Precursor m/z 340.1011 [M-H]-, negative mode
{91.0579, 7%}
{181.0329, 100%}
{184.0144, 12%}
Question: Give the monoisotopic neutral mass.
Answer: 341.1086
Question: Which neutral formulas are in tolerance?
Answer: C19H19NO3S (-0.6 ppm), C10H19F4NO7 (-4.1 ppm), C11H18ClF2N5O3 (+5.1 ppm); 69 CHNOPSFCl formulas within 10 ppm
Question: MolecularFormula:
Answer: C19H19NO3S
Question: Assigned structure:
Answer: c1ccccc1C1(NC(=O)C2CCS(=O)(=O)c3ccccc32)CC1
Question: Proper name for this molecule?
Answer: 1,1-dioxo-N-(1-phenylcyclopropyl)-3,4-dihydro-2H-1lambda6-benzothiopyran-4-carboxamide
Question: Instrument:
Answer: Bruker timsTOF Pro 2
Question: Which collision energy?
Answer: 40 eV
Question: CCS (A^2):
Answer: 191.4
